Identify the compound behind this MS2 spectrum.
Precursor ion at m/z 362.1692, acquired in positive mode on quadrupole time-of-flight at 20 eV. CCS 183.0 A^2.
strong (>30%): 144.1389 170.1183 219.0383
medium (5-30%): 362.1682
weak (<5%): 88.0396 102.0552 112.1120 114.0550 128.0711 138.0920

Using [M+H]+, the arithmetic 362.1692 - 1.0073 gives 361.1619 Da for M.
Mass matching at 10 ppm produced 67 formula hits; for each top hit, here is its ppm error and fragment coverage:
C11H20FN9O4 -0.8 ppm, 100%
C16H22F3N3O3 +1.7 ppm, 100%
C14H19N9O3 +2.3 ppm, 100%
C18H23N3O5 -5.1 ppm, 100%
Fragment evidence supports C16H22F3N3O3 and C14H19N9O3 equally; accepted formula C16H22F3N3O3 at +1.7 ppm with RDBE 6.
Identify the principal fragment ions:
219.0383 C8H6F3N2O2+, loss of C8H17NO
170.1183 C9H16NO2+, loss of C7H7F3N2O
144.1389 C8H18NO+, loss of C8H5F3N2O2
Product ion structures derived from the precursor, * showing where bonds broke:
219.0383 *C(=O)Nc1cccn(CC(F)(F)F)c1=O
170.1183 *C(=O)N1CCC(C)(COC)CC1
144.1389 *N1CCC(C)(COC)CC1
The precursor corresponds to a C16H22F3N3O3 species with structure COCC1(C)CCN(C(=O)Nc2cccn(CC(F)(F)F)c2=O)CC1.
